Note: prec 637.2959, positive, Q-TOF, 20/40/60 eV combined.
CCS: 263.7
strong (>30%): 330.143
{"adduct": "[2M+Na]+", "formula": "C15H21N3O4"}
